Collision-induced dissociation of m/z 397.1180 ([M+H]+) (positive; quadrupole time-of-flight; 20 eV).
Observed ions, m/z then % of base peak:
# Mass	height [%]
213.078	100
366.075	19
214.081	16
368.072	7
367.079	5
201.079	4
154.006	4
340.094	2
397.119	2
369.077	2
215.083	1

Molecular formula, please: C19H17ClN6O2. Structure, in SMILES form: CNC(=O)c1ccc(NCc2nnc3n(C)c(=O)c4ccccc4n23)cc1Cl. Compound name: 2-chloro-N-methyl-4-[({4-methyl-5-oxo-4H,5H-[1,2,4]triazolo[4,3-a]quinazolin-1-yl}methyl)amino]benzamide.
